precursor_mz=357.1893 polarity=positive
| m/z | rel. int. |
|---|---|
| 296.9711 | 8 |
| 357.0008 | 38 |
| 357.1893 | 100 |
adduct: [M+Na]+
neutral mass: 334.2005
candidate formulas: C17H26N4O3 (-1.2 ppm), C10H23FN10O2 (+3.4 ppm), C14H27FN4O4 (-4.7 ppm); 11 CHNOPSFCl formulas within 5 ppm
formula: C17H26N4O3
instrument: Orbitrap ID-X
collision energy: NCE 20%
